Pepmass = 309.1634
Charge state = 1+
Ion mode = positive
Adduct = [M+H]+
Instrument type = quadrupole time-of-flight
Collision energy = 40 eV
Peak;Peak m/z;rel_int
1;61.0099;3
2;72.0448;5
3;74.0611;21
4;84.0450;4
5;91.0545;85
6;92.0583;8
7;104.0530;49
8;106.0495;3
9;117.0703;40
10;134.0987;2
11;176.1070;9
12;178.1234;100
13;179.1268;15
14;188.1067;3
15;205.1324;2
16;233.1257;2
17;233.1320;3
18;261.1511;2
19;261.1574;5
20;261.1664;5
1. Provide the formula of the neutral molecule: C16H24N2O2S
2. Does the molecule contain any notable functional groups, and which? amide, primary amine, thioether, benzene ring, morpholine
3. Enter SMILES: CSCCC(N)C(=O)N1CCOC(Cc2ccccc2)C1
4. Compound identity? 2-amino-1-(2-benzylmorpholin-4-yl)-4-(methylsulfanyl)butan-1-one
